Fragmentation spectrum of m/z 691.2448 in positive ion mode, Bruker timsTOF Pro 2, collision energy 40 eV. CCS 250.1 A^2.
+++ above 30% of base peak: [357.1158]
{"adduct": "[2M+Na]+", "formula": "C16H19FN4OS"}
